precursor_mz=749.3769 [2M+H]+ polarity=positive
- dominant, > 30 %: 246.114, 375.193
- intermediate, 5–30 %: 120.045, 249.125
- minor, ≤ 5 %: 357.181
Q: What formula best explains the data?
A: C20H26N2O5
Q: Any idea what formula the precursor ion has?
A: C40H53N4O10+
Q: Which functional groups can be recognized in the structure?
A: carboxylic acid, amide, benzene ring, piperidine
Q: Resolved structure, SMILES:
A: CC1CC(C(=O)Nc2ccc(C(=O)N3CCC(C(=O)O)CC3)cc2)CCO1
Q: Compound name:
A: 1-[4-(2-methyloxane-4-amido)benzoyl]piperidine-4-carboxylic acid
Q: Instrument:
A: Bruker timsTOF Pro 2
Q: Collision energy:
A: 60 eV
Q: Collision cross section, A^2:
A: 275.5
